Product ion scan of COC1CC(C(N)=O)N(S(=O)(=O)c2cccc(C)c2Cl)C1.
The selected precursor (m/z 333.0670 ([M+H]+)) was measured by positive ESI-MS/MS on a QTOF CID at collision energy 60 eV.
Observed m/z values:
│ Peak m/z │ RelativeIntensity (%) │
│ 125.0159 │ 100 │
│ 89.0391 │ 33 │
│ 99.0002 │ 21 │
